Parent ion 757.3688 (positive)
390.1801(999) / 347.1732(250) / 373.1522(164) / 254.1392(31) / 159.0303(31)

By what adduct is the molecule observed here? [2M+Na]+
Provide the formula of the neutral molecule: C21H25N3O3
What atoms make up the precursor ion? C42H50N6NaO6+
In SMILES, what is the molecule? CNC1CCN(C(=O)c2cccc(COc3ccccc3C(N)=O)c2)CC1
Which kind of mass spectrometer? Bruker timsTOF Pro 2
Energy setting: 60 eV
CCS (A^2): 272.7
